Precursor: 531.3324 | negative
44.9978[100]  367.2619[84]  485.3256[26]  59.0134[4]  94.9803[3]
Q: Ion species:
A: [M+HCOO]-
Q: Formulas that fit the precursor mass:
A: C18H47ClN10OS (-0.3 ppm), C30H46O5 (-0.7 ppm), C25H46F4O4 (+2.0 ppm), C31H42N4O (-3.4 ppm); 38 CHNOPSFCl formulas within 5 ppm
Q: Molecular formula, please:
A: C30H46O5
Q: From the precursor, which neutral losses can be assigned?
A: CH2O2 (formic acid from the adduct) to 485.3256
Q: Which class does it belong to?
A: Prenol lipids / Triterpenoids
Q: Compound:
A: 11-Anhydro-16-oxoalisol A
Q: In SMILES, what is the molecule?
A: C1=CC2C3(C)CCC(=O)C(C)(C)C3CCC2(C)C2(C)CC(=O)C(C(C)CC(O)C(O)C(C)(C)O)=C12
Q: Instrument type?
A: Orbitrap ID-X
Q: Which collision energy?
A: NCE 30
